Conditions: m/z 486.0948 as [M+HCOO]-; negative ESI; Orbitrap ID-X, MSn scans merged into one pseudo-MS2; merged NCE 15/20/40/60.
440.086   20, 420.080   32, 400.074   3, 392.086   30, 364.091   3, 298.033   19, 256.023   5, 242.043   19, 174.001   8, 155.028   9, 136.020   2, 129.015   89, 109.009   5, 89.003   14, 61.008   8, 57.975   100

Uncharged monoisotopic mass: 441.0959
Formula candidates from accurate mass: C12H22Cl2N9O3P (+1.3 ppm), C22H17F2N3O3S (+1.7 ppm), C16H20ClN7O4S (-4.5 ppm); 143 CHNOPSFCl formulas within 5 ppm
Identify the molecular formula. C22H17F2N3O3S
Exercise: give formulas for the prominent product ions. 242.043 C14H6F2NO-, 109.009 C6H2FO-, 89.003 C6HO-
Name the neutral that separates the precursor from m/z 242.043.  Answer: C9H12N2O4S
Give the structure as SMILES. Cc1nc2scc(-c3cccc(NC(=O)COc4ccc(F)cc4F)c3)n2c(=O)c1C
